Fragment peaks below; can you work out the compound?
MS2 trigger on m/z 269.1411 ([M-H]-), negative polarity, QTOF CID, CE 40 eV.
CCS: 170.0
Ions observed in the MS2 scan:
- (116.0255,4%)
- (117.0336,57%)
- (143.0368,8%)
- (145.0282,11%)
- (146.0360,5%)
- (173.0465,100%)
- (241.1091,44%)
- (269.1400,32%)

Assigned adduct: [M-H]-. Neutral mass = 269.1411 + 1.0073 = 270.1484 Da.
Tolerance 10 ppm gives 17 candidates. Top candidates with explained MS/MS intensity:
C7H20ClFN8 +0.1 ppm, 65%
C15H18N4O +1.2 ppm, 100%
C7H22N6O3S +3.6 ppm, 66%
Best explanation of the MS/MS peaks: C15H18N4O (+1.2 ppm, RDBE 9).
Observed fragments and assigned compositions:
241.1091 C13H13N4O-, loss of ethylene (C2H4)
173.0465 C8H5N4O-, loss of C7H12
146.0360 C7H4N3O-, loss of C8H13N
145.0282 C7H3N3O-, loss of C8H14N
143.0368 C7H3N4-, loss of C8H14O
116.0255 C6H2N3-, loss of C9H15NO
Bond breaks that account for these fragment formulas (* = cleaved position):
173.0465 *CN(*)C(=O)c1cnc2[nH]cnc2c1
146.0360 *C(=O)c1cnc2[nH]cnc2c1
145.0282 *C(=O)c1cnc2[nH]cnc2c1
116.0255 *c1cnc2[nH]cnc2c1
Our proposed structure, O=C(c1cnc2[nH]cnc2c1)N1CCC1C1CCCC1, matches the formula C15H18N4O.
